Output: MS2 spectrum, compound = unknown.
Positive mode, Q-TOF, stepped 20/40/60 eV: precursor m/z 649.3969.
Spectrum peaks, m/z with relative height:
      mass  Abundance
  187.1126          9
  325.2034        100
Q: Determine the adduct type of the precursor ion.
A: [2M+H]+
Q: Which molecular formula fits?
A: C19H24N4O
Q: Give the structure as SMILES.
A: Cc1nnc2n1CCN(C(=O)c1ccc(C3CCCCC3)cc1)C2
